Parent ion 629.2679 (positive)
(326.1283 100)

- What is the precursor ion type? [2M+Na]+
- What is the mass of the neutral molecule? 303.1383
- Which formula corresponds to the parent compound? C16H18FN3O2
- Instrument: Bruker timsTOF Pro 2
- CE: 20/40/60 eV combined
- CCS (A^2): 236.8
